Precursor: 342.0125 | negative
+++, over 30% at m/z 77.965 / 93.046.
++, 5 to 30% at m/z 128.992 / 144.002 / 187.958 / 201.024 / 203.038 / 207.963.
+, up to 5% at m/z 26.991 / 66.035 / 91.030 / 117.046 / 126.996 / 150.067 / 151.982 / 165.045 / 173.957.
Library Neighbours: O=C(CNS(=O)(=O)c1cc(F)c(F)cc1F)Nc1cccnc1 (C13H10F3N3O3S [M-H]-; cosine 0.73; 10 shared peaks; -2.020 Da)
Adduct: [M-H]-
Formula: C13H11ClFN3O3S
Fragments: 128.992 C6H3ClF-, 93.046 C5H5N2-, 77.965 NO2S-
Smiles: O=C(CNS(=O)(=O)c1cc(Cl)ccc1F)Nc1cccnc1
Instrument: Bruker timsTOF Pro 2
Collision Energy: 60 eV
Ccs: 172.2
